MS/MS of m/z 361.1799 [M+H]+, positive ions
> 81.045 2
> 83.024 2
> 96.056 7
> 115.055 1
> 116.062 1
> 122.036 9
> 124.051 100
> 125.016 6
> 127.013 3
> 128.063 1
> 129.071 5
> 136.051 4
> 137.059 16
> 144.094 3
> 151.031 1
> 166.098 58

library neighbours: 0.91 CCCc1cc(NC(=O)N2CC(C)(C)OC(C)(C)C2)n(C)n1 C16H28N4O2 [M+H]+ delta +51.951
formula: C19H25ClN4O
fragments: 166.098 C8H12N3O+; 136.051 C6H6N3O+; 129.071 C10H9+; 125.016 C7H6Cl+; 124.051 C5H6N3O+; 122.036 C5H4N3O+; 96.056 C4H6N3+
diagnostic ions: 125.016 = chlorobenzyl
smiles: CCCc1cc(NC(=O)N2CCC(c3ccc(Cl)cc3)CC2)n(C)n1
name: 4-(4-chlorophenyl)-N-(1-methyl-3-propyl-1H-pyrazol-5-yl)piperidine-1-carboxamide
instrument: Bruker timsTOF Pro 2
collision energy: 60 eV
ccs: 200.8
